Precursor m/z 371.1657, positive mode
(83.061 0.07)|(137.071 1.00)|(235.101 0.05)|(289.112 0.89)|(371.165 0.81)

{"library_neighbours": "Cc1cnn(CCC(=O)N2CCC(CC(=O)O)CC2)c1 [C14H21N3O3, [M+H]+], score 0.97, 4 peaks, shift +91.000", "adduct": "[M+H]+", "formula": "C18H22N6OS", "fragments": "289.112 C14H17N4OS+, 235.101 C11H15N4S+, 137.071 C7H9N2O+, 83.061 C4H7N2+", "rdbe": "11", "smiles": "Cc1cnn(CCC(=O)N2CCN(c3ncnc4sc(C)cc34)CC2)c1", "instrument": "Bruker timsTOF Pro 2", "collision_energy": "20 eV", "ccs": "178.7"}
